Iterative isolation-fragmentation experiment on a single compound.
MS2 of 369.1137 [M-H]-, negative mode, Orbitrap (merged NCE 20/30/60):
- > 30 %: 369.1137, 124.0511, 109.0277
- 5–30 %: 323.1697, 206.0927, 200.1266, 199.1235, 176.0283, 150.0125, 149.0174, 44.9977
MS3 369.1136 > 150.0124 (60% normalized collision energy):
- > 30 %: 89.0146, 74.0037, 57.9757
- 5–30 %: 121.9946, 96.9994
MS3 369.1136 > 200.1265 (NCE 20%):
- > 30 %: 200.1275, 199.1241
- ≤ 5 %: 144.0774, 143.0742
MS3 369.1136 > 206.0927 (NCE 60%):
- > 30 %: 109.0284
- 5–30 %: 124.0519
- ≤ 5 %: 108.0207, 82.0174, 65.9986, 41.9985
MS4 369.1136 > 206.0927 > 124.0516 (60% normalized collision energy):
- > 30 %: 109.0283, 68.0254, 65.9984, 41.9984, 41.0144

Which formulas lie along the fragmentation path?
C17H17N6O2S- -(C11H13N3O2)-> C6H4N3S-
C17H17N6O2S- -(C7H5N3S)-> C10H12N3O2- -(C5H6O)-> C5H6N3O-
Q: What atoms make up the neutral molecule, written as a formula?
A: C17H18N6O2S
Q: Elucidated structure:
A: COc1cc(NC(=O)C2CCCN(c3ncnc4sccc34)C2)ncn1
Q: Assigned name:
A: N-(6-methoxypyrimidin-4-yl)-1-{thieno[2,3-d]pyrimidin-4-yl}piperidine-3-carboxamide
